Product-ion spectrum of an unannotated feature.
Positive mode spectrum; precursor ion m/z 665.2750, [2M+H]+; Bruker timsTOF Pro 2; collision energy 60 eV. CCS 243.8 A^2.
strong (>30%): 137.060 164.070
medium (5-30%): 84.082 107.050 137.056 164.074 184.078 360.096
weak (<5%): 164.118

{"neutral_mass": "332.1348", "formula": "C15H19F3N2O3", "groups": "methoxy, urea, benzene ring", "smiles": "COc1ccc(OC(F)F)c(CNC(=O)NC2CCCC2F)c1", "name": "1-{[2-(difluoromethoxy)-5-methoxyphenyl]methyl}-3-[(1S,2R)-2-fluorocyclopentyl]urea"}
